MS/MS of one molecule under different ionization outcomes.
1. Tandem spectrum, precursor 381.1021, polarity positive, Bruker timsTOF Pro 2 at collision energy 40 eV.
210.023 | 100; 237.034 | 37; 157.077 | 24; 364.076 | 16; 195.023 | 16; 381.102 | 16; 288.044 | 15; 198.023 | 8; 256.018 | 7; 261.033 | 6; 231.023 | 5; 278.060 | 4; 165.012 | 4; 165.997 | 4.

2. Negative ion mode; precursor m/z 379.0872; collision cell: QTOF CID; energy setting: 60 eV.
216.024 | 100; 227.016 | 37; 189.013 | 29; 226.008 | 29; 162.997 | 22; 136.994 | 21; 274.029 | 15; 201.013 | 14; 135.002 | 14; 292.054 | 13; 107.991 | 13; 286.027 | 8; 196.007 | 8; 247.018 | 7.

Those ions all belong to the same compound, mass 380.0948 from 381.1021 as [M+H]+, 380.0945 from 379.0872 as [M-H]-.
FORMULA	C19H16N4O3S
FRAGMENTS	from the [M+H]+ precursor, 364.076 C19H14N3O3S+; 288.044 C13H10N3O3S+; 256.018 C12H6N3O2S+; 165.012 C7H5N2OS+; 157.077 C10H9N2+
SMILES	COC(=O)c1sc2nc(Cc3cnn(-c4ccccc4)c3)[nH]c(=O)c2c1C
